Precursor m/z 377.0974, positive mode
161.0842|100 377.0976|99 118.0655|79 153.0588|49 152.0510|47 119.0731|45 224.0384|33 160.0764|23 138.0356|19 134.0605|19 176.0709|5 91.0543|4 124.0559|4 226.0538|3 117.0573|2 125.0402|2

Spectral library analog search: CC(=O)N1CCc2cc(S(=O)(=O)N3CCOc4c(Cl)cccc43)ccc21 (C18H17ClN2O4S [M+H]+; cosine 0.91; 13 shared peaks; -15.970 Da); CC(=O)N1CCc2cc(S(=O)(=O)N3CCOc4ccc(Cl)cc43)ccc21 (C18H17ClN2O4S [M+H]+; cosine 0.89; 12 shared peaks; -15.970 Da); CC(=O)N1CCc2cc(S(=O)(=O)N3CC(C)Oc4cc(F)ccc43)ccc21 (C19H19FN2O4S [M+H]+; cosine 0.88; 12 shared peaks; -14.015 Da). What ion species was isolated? [M+H]+. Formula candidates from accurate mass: C18H17FN2O4S (+2.2 ppm), C17H19ClF2O5 (+3.2 ppm), C11H17F4N4O4P (-5.9 ppm); 161 CHNOPSFCl formulas within 10 ppm. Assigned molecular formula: C18H17FN2O4S. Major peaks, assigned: 152.0510 C8H7FNO+; 119.0731 C8H9N+; 118.0655 C8H8N+. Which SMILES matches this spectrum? CC(=O)N1CCc2cc(S(=O)(=O)N3CCOc4cccc(F)c43)ccc21. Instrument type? Bruker timsTOF Pro 2. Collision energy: stepped 20/40/60 eV. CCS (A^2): 191.4.
